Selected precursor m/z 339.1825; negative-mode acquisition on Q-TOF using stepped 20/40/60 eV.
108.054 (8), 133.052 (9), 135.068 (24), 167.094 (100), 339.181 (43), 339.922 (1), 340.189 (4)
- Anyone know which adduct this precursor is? [M-H]-
- Neutral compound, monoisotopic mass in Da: 340.1899
- Neutral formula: C19H24N4O2
- Looking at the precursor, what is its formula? C19H23N4O2-
- Tentative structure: C(C(=O)N1CC(OC)CC1c1ncn[nH]1)c1ccc2c(c1)CCCC2
